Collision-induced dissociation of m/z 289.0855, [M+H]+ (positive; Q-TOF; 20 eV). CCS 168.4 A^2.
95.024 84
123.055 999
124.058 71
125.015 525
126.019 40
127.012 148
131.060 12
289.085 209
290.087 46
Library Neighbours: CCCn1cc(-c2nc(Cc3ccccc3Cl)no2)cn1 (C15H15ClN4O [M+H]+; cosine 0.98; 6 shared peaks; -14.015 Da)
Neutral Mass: 288.0778
Formula: C14H13ClN4O
Fragments: 125.015 C7H6Cl+
Diagnostic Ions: 125.015 = chlorobenzyl
Smiles: CCn1cc(-c2nc(Cc3ccc(Cl)cc3)no2)cn1
